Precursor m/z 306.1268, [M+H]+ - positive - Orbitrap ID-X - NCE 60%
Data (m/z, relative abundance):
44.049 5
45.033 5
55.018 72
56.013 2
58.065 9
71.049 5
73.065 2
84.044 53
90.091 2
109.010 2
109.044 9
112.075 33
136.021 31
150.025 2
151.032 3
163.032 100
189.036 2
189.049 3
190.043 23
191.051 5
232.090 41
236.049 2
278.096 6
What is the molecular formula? C15H19N3O2S. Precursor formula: C15H20N3O2S+. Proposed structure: COCCCNC(=O)C1CN(c2nc3ccccc3s2)C1.
